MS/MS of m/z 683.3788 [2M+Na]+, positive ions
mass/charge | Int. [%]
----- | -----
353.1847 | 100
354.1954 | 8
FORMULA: C19H26N2O3
FRAGMENTS: 353.1847 C19H26N2NaO3+
INSTRUMENT: Bruker timsTOF Pro 2
COLLISION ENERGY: 60 eV
CCS: 251.7
